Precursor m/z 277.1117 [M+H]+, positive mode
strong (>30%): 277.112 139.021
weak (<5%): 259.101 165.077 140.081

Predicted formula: C13H16N4OS
Major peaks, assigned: 139.021 C7H7OS+
Functional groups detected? amide; thiophene
Which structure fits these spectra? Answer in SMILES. CCc1ccsc1C(=O)Nc1nnc(C)n1C1CC1
MS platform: Orbitrap ID-X
Energy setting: 20% (normalized)
